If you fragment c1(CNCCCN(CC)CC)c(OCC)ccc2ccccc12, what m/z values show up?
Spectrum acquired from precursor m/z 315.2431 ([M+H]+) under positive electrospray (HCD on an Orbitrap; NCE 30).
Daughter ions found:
tall [> 30 %]: 185.0961 [C13H13O+]
medium [5–30 %]: 157.0648 [C11H9O+], 157.1012 [C12H13+]
